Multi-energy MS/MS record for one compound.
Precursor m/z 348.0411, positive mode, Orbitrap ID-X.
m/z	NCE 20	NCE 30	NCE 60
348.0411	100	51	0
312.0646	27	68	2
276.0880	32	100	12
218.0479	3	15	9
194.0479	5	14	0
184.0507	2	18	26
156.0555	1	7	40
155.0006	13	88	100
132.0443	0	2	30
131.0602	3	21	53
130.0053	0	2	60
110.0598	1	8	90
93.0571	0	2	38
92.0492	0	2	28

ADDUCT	[M+H]+
FORMULA	C15H11Cl2N5O
SMILES	O=c1c(Cl)c(NCc2ccccn2)cnn1-c1cccc(Cl)n1
